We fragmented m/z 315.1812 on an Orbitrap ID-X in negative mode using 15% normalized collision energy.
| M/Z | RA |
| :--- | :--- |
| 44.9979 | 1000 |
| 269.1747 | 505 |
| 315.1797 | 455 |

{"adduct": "[M+HCOO]-", "candidate_formulas": "C15H26O4 (-0.4 ppm), C16H27FS (+4.6 ppm)", "formula": "C15H26O4", "precursor_ion": "C16H27O6-", "fragments": "269.1747 C15H25O4-", "class": "Organic oxygen compounds > Organooxygen compounds > Alcohols and polyols", "np_class": "Terpenoids / Sesquiterpenoids / Drimane sesquiterpenoids", "name": "12-Hydroxy-6-epi-albrassitriol", "smiles": "OC1C=C(CO)C(O)(CO)C2(C)CCCC(C)(C)C12", "reported_from": "Aspergillus ustus"}
